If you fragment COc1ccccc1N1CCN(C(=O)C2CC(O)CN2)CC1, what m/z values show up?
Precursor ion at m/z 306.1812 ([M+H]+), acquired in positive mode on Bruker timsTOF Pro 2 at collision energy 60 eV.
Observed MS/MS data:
Mass & intensity & annotation \\
68.050 & 100 & C4H6N+ \\
86.060 & 89 & C4H8NO+ \\
91.054 & 12 & C7H7+ \\
94.065 & 7 & C6H8N+ \\
117.058 & 5 & C8H7N+ \\
118.065 & 19 & C8H8N+ \\
119.073 & 7 & C8H9N+ \\
120.045 & 80 & C7H6NO+ \\
134.060 & 6 & C8H8NO+ \\
135.067 & 7 & C8H9NO+ \\
136.075 & 7 & C8H10NO+ \\
150.092 & 29 & C9H12NO+ \\
CCS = 177.8
